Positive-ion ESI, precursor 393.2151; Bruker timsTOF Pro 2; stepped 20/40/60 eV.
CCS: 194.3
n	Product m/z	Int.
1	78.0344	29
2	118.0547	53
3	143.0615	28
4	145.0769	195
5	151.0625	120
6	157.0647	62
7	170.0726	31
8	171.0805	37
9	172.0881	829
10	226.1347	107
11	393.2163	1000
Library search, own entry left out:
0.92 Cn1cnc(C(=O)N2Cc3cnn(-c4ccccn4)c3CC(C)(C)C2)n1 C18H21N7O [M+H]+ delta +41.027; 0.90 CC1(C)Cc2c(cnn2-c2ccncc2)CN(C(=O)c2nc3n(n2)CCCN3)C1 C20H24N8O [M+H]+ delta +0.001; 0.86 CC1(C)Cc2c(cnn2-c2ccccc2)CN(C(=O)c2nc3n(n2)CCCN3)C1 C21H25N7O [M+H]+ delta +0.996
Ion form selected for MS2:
[M+H]+
Neutral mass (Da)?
392.2073
Which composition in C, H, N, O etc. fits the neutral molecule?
C20H24N8O
Peak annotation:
226.1347 C14H16N3+; 172.0881 C10H10N3+; 151.0625 C6H7N4O+; 145.0769 C9H9N2+; 118.0547 C7H6N2+
How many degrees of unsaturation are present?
13
Structure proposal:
CC1(C)Cc2c(cnn2-c2ccccn2)CN(C(=O)c2nc3n(n2)CCCN3)C1
